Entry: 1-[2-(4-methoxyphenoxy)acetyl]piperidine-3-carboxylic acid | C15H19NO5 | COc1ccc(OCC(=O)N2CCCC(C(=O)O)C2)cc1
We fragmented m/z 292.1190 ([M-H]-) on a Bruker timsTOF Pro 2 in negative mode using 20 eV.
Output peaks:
strong (over 30%): 292.1184 [C15H18NO5-],190.1240 [C12H16NO-],128.0708 [C6H10NO2-] | medium (5 to 30%): 180.0656 [C9H10NO3-],123.0443 [C7H7O2-],248.1293 [C14H18NO3-],175.0994 | weak (up to 5%): 108.0199 [C6H4O2-]
